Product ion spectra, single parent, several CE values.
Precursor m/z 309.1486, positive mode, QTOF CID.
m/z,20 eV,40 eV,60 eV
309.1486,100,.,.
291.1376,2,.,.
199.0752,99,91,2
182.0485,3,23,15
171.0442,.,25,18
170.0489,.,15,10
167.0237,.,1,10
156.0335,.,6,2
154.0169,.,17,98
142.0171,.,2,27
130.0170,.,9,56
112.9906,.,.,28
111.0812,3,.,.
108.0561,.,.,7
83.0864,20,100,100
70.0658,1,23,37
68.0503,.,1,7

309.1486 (C15H22ClN4O+) dominates at low energy and 83.0864 (C6H11+) at high energy.
Adduct	[M+H]+
Fragments	199.0752 C8H12ClN4+, 182.0485 C8H9ClN3+, 171.0442 C6H8ClN4+, 170.0489 C7H9ClN3+, 154.0169 C6H5ClN3+, 142.0171 C5H5ClN3+, 130.0170 C4H5ClN3+, 112.9906 C4H2ClN2+
Formula	C15H21ClN4O
Name	5-chloro-N-(1-cyclohexanecarbonylpyrrolidin-3-yl)pyrimidin-2-amine
Smiles	O=C(C1CCCCC1)N1CCC(Nc2ncc(Cl)cn2)C1
